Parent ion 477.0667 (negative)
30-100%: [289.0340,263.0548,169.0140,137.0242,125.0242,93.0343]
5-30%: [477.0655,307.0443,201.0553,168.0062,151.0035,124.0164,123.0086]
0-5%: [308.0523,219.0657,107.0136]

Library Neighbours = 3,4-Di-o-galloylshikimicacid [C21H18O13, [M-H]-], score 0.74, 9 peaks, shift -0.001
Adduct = [M-H]-
Candidate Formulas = C26H14N4O4S (+0.8 ppm), C24H16F2N4OS2 (+1.3 ppm), C21H18O13 (-1.6 ppm), C19H24Cl2F4O3S (-4.1 ppm); 254 CHNOPSFCl formulas within 5 ppm
Formula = C21H18O13
Np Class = Shikimates and Phenylpropanoids > Phenolic acids (C6-C1)
Groups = carboxylic acid; ester; phenol; alcohol; benzene ring
Name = 3,5-Di-O-galloylshikimic acid
Smiles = O=C(O)C1=CC(OC(=O)c2cc(O)c(O)c(O)c2)C(O)C(OC(=O)c2cc(O)c(O)c(O)c2)C1
Reported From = Castanopsis sieboldii, Castanopsis cuspidata
Instrument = Orbitrap ID-X
Collision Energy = stepped or merged NCE 20/30/60
